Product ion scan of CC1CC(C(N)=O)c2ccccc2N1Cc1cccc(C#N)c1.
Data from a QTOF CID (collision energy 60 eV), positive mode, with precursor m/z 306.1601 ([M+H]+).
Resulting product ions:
INTENSE [over 30%] at m/z 116.0497 [C8H6N+], 130.0653 [C9H8N+], 131.0729 [C9H9N+], 144.0812 [C10H10N+], 146.0967 [C10H12N+].
MODERATE [5 to 30%] at m/z 89.0386 [C7H5+], 117.0570 [C8H7N+], 118.0651 [C8H8N+].
CCS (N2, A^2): 172.9
